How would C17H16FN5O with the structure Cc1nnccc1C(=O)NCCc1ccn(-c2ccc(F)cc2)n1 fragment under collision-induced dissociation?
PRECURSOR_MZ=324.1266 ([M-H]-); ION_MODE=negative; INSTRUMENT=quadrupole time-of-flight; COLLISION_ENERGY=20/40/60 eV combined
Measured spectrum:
strong (>30%): 324.127 [C17H15FN5O-] 230.074 [C12H9FN3O-] 134.041 93.046 [C5H5N2-]
weak (<5%): 210.067 [C12H8N3O-] 114.035
